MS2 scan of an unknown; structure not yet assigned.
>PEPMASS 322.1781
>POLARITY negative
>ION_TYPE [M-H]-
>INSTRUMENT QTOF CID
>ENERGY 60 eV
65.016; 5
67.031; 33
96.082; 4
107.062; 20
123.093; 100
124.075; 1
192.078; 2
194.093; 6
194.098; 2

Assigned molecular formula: C16H25N3O4. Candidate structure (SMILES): CC(C)(C)n1cc(C(=O)N(CCC(=O)O)C2CCOCC2)cn1.
